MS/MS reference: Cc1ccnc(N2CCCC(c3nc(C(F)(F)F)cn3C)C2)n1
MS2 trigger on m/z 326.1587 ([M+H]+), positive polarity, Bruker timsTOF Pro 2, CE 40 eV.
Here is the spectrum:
strong (>30%): 217.0956 [C10H12F3N2+] 286.1470 [C15H17FN5+]
medium (5-30%): 162.1033 [C9H12N3+] 176.1194 [C10H14N3+] 202.0720 [C9H9F3N2+] 203.0801 [C9H10F3N2+] 266.1413 [C15H16N5+] 326.1605 [C15H19F3N5+]
